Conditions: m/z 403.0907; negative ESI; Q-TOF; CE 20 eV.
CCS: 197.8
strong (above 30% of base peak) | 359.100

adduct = [M-H]-
candidate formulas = C13H23F2N2O6PS (-0.7 ppm), C20H15F3N2O4 (-1.0 ppm), C18H18ClFN6S (-1.6 ppm), C17H22ClFN2O4S (+1.7 ppm), C13H22ClFN2O9 (-4.5 ppm); 216 CHNOPSFCl formulas within 10 ppm
formula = C17H22ClFN2O4S
fragments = 359.100 C16H21ClFN2O2S-
neutral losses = CO2 (carbon dioxide) to 359.100
smiles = O=S(=O)(c1cc(F)c(Cl)c(C(=O)O)c1)N1CCC(N2CCCCC2)CC1
